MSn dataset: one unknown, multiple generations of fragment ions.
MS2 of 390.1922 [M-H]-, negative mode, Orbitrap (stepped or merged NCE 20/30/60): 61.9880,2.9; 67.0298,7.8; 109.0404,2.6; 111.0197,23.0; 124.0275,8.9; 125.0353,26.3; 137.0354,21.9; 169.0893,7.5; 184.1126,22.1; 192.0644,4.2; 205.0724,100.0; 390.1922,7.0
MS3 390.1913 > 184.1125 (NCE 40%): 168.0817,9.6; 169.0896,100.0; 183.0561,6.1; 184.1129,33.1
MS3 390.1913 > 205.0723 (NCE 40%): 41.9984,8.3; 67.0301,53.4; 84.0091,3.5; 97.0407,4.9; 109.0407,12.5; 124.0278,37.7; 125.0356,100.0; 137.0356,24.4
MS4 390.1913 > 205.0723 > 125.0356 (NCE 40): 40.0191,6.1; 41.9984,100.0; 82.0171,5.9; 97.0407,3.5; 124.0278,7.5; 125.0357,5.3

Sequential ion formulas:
C22H24N5O2- -(C9H10N4O2)-> C13H14N-
C22H24N5O2- -(C13H15N)-> C9H9N4O2- -(C4H4N2)-> C5H5N2O2-
{"formula": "C22H25N5O2", "smiles": "C(c1cnc[nH]1)C1NC(=O)C2CC3(C(C)(C)C=C)c4ccccc4NC3N2C1=O", "name": "3,12-Dihydroroquefortine"}
